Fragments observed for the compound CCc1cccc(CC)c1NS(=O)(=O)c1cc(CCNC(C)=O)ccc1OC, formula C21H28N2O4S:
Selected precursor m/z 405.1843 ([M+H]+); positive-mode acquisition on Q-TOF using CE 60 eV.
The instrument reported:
{[149.1205] 17 C10H15N+; [134.0970] 100 C9H12N+; [120.0814] 10 C8H10N+; [119.0735] 8 C8H9N+}
CCS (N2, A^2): 188.5
